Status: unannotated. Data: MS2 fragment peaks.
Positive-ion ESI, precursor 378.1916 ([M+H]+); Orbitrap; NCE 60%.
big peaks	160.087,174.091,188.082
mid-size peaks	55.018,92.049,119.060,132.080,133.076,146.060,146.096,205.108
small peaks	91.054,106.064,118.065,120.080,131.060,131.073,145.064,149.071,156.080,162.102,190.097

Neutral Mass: 377.1852
Precursor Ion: C21H24N5O2+
Formula: C21H23N5O2
Groups: amide; lactam; benzene ring; pyridine; pyrazole
Smiles: Cc1nc2c(cc1C(=O)NC(C)c1ccc3c(c1)CCC(=O)N3)c(C)nn2C
